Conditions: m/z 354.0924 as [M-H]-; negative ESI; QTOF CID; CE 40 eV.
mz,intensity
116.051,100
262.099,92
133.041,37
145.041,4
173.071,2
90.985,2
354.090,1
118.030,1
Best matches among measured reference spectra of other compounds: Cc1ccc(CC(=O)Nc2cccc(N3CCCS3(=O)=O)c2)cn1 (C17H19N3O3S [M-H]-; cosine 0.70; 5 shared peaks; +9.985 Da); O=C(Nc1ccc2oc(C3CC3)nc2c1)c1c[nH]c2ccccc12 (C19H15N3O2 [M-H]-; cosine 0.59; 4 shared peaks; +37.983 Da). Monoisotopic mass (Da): 355.0991. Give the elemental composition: C18H17N3O3S. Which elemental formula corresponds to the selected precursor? C18H16N3O3S-. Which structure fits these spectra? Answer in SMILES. Cc1cc(C#N)ccc1C(=O)Nc1cccc(N2CCCS2(=O)=O)c1.
